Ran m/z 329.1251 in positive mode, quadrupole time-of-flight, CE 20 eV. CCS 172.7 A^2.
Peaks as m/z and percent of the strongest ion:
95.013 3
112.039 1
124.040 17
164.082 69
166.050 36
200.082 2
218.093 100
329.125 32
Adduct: [M+H]+
Formula: C16H16N4O4
Groups: amide, furan, pyrimidine
Smiles: Cc1oc2ncnc(NC(=O)CCNC(=O)c3ccco3)c2c1C
Name: N-{5,6-dimethylfuro[2,3-d]pyrimidin-4-yl}-3-[(furan-2-yl)formamido]propanamide
